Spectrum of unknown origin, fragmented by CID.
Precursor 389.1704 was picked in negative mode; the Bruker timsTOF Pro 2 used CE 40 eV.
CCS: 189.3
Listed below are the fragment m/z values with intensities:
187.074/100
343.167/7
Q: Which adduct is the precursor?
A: [M+HCOO]-
Q: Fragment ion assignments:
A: 343.167 C17H22F3N2O2-; 187.074 C10H10F3-
Q: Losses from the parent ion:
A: CH2O2 (formic acid from the adduct) to 343.167
Q: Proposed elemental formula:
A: C17H23F3N2O2
Q: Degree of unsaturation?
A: 6
Q: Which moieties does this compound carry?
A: amide; benzene ring; trifluoromethyl
Q: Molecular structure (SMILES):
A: CC(C)NC(=O)CCNC(=O)C(C)(C)c1cccc(C(F)(F)F)c1
